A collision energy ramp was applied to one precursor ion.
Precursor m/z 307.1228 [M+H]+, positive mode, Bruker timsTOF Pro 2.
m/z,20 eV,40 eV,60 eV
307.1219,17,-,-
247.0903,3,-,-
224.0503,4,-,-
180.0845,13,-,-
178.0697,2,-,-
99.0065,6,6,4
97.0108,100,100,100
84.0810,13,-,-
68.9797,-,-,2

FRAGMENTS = 180.0845 C10H14NS+, 97.0108 C5H5S+, 84.0810 C5H10N+
FORMULA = C14H18N4O2S
SMILES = COC(=O)c1cn(C2CCN(Cc3cccs3)CC2)nn1
